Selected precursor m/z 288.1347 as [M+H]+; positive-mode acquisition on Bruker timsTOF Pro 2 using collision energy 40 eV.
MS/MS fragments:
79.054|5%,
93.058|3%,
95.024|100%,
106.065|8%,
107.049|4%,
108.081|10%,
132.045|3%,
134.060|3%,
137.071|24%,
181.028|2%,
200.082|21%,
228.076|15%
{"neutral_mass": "287.1270", "formula": "C15H17N3O3", "smiles": "Cc1ccc(NC(=O)c2cnn(C(C)C)c2)cc1C(=O)O"}
